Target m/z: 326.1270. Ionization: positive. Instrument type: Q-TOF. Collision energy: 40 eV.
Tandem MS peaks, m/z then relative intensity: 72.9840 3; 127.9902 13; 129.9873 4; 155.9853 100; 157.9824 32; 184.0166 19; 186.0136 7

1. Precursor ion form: [M+H]+
2. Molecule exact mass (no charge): 325.1193
3. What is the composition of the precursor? C15H21ClN3O3+
4. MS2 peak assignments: 184.0166 C8H7ClNO2+; 155.9853 C6H3ClNO2+; 127.9902 C5H3ClNO+
5. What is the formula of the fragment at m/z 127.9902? C5H3ClNO+
6. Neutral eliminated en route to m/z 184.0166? C7H14N2O
7. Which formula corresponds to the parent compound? C15H20ClN3O3
8. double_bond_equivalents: 7
9. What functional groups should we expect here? amide; tertiary amine; pyridine; piperazine; morpholine; aryl chloride
10. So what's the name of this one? 3-chloro-2-ethoxy-5-{octahydropyrazino[2,1-c][1,4]oxazine-8-carbonyl}pyridine
11. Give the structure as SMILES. c1(C(=O)N2CCN3CCOCC3C2)cnc(OCC)c(Cl)c1
